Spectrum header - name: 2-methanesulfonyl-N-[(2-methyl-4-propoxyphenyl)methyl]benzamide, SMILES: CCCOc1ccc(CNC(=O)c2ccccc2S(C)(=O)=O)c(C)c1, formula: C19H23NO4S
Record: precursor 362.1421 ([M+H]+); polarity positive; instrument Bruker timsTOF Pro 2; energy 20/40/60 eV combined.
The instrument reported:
163.113	100	C11H15O+
121.065	63	C8H9O+
135.081	24	C9H11O+
183.011	23	C8H7O3S+
105.070	21	C8H9+
77.039	11	C6H5+
91.054	9	C7H7+
93.070	6	C7H9+
103.054	4	C8H7+
79.054	3	C6H7+
